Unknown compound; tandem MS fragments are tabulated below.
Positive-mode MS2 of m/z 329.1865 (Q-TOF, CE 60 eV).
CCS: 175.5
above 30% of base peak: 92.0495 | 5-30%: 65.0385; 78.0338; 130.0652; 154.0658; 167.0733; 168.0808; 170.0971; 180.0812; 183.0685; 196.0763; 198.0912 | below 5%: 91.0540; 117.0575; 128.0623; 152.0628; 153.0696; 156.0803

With [M+H]+ as the ion type, we get M = 329.1865 - 1.0073 = 328.1792.
Mass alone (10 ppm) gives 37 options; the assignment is C19H24N2O3, error +1.6 ppm, RDBE 9.
Fragment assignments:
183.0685 C12H9NO+, loss of C7H16NO2
180.0812 C13H10N+, loss of C6H15NO3
170.0971 C12H12N+, loss of C7H13NO3
168.0808 C12H10N+, loss of C7H15NO3
154.0658 C11H8N+, loss of C8H17NO3
92.0495 C6H6N+, loss of C13H19NO3
65.0385 C5H5+, loss of C14H20N2O3
Substructure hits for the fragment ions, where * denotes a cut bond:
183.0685 *c1ccccc1OCc1ccccn1
92.0495 *Cc1ccccn1
The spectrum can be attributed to 4-{[({2-[(pyridin-2-yl)methoxy]phenyl}methyl)amino]methyl}oxan-4-ol, C19H24N2O3, C1COCCC1(O)CNCc1ccccc1OCc1ccccn1.
